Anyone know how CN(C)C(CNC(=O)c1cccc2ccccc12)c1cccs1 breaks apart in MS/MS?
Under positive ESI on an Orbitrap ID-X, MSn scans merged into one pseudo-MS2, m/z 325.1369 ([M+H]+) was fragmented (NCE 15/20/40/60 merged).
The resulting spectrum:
77.038|12
95.049|6
126.046|7
127.054|19
145.065|35
155.049|100
155.060|48
280.080|53
